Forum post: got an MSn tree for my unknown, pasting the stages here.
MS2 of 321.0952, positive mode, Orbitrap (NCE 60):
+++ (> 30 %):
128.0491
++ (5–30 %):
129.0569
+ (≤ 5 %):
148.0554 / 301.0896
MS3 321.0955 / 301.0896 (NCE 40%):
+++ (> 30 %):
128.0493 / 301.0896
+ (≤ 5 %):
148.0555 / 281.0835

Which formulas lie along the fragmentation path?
C15H12F3N4O+, minus FH gives C15H11F2N4O+
Adduct: [M+H]+
Formula: C15H11F3N4O
Smiles: Cn1cc(NC(=O)c2ccc3ncccc3c2)c(C(F)(F)F)n1
